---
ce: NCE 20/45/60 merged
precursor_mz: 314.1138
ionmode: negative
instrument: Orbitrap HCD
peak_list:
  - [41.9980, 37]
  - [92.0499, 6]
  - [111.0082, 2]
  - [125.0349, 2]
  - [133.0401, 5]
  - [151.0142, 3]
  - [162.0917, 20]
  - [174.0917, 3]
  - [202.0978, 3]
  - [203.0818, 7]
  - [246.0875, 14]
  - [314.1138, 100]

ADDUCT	[M-H]-
FORMULA	C16H17N3O4
PRECURSOR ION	C16H16N3O4-
FRAGMENTS	246.0875 C12H12N3O3-; 203.0818 C11H11N2O2-; 162.0917 C10H12NO-; 92.0499 C6H6N-; 41.9980 CNO-
GROUPS	amide; benzene ring; furan
SMILES	CCCC(=O)Nc1ccc(C(=O)NNC(=O)c2ccco2)cc1
